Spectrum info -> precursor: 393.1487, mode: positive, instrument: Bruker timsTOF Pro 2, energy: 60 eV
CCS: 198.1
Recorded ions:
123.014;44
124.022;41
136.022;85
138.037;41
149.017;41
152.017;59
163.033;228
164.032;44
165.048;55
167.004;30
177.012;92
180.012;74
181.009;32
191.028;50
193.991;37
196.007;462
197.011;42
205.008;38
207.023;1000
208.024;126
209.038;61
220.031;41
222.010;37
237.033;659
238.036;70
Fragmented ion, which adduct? [M+H]+. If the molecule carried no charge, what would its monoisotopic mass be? 392.1406. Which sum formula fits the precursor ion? C19H25N2O5S+. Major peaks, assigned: 177.012 C8H5N2OS+, 165.048 C8H9N2S+, 163.033 C8H7N2S+. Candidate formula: C19H24N2O5S. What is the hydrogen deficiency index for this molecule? 9. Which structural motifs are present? ester, methoxy, thiophene, pyrimidine. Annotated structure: COCc1nc(OC)c2c(C)c(C(=O)OC3C4CCOC4C3(C)C)sc2n1.
